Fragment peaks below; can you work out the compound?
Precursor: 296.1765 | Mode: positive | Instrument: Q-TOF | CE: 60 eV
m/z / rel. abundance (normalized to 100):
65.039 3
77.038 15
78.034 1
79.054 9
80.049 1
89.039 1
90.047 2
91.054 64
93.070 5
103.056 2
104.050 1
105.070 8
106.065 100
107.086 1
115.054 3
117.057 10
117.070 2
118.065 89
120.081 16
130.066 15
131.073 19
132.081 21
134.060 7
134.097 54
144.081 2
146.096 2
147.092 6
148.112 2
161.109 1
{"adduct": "[M+H]+", "formula": "C18H21N3O", "smiles": "CN1CCN(Cc2ccc(C(N)=O)cc2)Cc2ccccc21"}
